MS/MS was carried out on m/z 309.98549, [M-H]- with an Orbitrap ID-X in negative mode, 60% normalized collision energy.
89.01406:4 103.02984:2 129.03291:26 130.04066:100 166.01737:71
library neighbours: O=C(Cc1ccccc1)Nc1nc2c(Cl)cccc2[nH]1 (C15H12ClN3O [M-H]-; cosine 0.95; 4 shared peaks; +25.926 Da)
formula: C11H6ClN3O6
class: Organic acids and derivatives > Carboxylic acids and derivatives > Amino acids, peptides, and analogues
smiles: N#Cc1cc(NC(=O)C(=O)O)c(Cl)c(NC(=O)C(=O)O)c1
name: Lodoxamide
